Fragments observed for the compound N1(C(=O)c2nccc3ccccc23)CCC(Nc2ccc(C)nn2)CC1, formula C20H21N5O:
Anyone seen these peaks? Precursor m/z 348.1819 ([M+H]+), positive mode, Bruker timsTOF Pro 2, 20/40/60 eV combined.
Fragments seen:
minor (0-5%): 101.0387 130.0637 [C9H8N+] 185.0715 [C11H9N2O+] 265.1086
intermediate (5-30%): 110.0718 [C5H8N3+] 156.0449 [C10H6NO+] 239.1186 [C15H15N2O+]
dominant (30-100%): 128.0500 [C9H6N+] 348.1826 [C20H22N5O+]
